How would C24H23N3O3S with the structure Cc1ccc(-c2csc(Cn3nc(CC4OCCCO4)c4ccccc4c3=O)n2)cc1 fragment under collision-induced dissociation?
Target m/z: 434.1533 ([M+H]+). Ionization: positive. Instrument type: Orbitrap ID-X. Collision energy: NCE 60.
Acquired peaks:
59.049	7
87.044	32
146.060	6
147.026	3
148.034	100
161.042	3
188.053	69
